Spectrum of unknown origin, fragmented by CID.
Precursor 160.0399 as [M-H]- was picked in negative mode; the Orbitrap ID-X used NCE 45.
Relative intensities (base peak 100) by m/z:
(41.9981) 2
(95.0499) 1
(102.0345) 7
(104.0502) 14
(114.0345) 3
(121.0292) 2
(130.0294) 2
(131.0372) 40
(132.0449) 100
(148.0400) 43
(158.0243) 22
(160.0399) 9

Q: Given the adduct [M-H]-, what is the neutral mass? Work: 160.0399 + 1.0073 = 161.0472 Da.
Of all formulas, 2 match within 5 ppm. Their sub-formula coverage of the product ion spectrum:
C4H8ClN5 +2.2 ppm, 0%
C9H7NO2 -3.1 ppm, 100%
Peak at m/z 132.0449: consistent with C8H6NO- from C9H7NO2, impossible for C4H8ClN5.
Of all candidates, C9H7NO2 explains the product ions best (-3.1 ppm, RDBE 7).
What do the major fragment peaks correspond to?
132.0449 C8H6NO-, loss of carbon monoxide (CO)
131.0372 C8H5NO-, loss of CHO
104.0502 C7H6N-, loss of C2O2
102.0345 C7H4N-, loss of C2H2O2
Pieces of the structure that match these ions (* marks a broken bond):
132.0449 *c1c[nH]c2cccc(O)c12
131.0372 *c1c[nH]c2cccc(O)c12
On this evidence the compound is 4-hydroxy-1H-indole-3-carbaldehyde (C9H7NO2), SMILES Oc1cccc2[nH]cc(C=O)c12.
Can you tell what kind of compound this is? Hydroxyindoles
Known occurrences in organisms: Arabidopsis thaliana
